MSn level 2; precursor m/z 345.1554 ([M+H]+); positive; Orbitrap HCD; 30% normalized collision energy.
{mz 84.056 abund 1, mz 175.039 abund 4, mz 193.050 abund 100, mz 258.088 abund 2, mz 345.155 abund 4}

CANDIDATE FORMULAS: C17H20N4O4 (-1.0 ppm), C11H29N4O2PS2 (+3.4 ppm), C10H17FN10O3 (+3.5 ppm), C11H26Cl2N6O2 (-3.8 ppm); 32 CHNOPSFCl formulas within 5 ppm
FORMULA: C17H20N4O4
FRAGMENTS: 193.050 C10H9O4+, 175.039 C10H7O3+
RDBE: 10
SMILES: COc1cc(C)c(C(=O)N2CCCC2c2nncn2C)cc1C(=O)O
